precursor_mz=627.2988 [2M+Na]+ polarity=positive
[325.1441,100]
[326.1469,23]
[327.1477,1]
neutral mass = 302.1543
formula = C16H19FN4O
precursor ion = C32H38F2N8NaO2+
rdbe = 9
instrument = Bruker timsTOF Pro 2
collision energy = 20 eV
ccs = 252.5
